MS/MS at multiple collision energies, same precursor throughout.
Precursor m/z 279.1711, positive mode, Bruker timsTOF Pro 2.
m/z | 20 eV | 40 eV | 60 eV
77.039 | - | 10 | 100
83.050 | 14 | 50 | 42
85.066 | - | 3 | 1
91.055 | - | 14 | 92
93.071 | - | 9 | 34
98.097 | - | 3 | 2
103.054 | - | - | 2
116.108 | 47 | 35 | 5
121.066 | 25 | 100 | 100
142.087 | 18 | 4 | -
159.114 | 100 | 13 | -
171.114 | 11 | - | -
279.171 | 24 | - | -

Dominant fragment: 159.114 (C7H15N2O2+) at low energy, 121.066 (C8H9O+) at high energy.
What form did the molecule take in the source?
[M+H]+
Assigned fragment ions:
171.114 C8H15N2O2+, 159.114 C7H15N2O2+, 142.087 C7H12NO2+, 121.066 C8H9O+, 116.108 C6H14NO+, 93.071 C7H9+, 91.055 C7H7+, 83.050 C5H7O+
What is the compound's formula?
C15H22N2O3
Which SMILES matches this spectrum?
Cc1ccccc1OCCCN1CCOC(C(N)=O)C1
